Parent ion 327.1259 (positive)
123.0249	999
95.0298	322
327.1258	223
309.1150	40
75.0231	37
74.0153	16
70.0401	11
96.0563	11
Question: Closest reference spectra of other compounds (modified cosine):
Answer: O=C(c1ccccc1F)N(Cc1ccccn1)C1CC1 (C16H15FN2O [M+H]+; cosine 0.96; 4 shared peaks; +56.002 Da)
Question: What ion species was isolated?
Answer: [M+H]+
Question: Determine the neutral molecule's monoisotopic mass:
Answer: 326.1179
Question: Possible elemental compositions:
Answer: C17H15FN4O2 (+2.2 ppm), C12H16ClFN8 (+4.8 ppm), C17H24ClO2P (-5.0 ppm), C12H15F5N4O (+6.2 ppm); 55 CHNOPSFCl formulas within 10 ppm
Question: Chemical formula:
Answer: C17H15FN4O2
Question: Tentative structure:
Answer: O=C(Nc1cccc(OCCn2cncn2)c1)c1ccc(F)cc1
Question: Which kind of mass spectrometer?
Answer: Bruker timsTOF Pro 2
Question: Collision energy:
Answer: 20/40/60 eV combined
Question: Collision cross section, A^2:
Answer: 171.5
